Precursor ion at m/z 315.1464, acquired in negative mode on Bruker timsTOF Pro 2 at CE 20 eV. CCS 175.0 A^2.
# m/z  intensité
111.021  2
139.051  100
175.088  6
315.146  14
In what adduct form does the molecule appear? [M-H]-
Which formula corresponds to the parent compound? C16H20N4O3
Main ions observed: 175.088 C10H11N2O-; 139.051 C6H7N2O2-
Please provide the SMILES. C1CCN(C(=O)c2ccc[nH]2)CC1n1cc(C(=O)OCC)cn1
